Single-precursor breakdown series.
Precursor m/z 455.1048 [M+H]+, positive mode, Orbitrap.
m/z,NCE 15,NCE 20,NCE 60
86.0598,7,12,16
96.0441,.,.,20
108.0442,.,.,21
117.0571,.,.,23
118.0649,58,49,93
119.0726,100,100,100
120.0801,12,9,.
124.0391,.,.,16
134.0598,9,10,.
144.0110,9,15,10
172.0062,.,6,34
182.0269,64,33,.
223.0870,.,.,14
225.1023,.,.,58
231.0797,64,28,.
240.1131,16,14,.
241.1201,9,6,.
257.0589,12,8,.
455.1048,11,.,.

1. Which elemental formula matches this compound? C18H22N4O6S2
2. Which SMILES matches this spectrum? Cn1cc(S(=O)(=O)N2CCOCC2)cc1C(=O)NS(=O)(=O)N1CCc2ccccc21
